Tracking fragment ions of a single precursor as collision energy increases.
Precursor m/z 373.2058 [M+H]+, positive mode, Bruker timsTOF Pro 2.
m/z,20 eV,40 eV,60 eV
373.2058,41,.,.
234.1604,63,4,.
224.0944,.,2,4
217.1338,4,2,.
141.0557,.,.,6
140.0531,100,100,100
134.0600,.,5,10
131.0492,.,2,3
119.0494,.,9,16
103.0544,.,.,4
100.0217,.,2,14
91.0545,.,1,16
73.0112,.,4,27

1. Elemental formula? C20H28N4OS
2. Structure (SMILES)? Cc1cnc(C(C)(C)NC(=O)c2cccc(CN3CCN(C)CC3)c2)s1
3. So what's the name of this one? N-[2-(5-methyl-1,3-thiazol-2-yl)propan-2-yl]-3-[(4-methylpiperazin-1-yl)methyl]benzamide
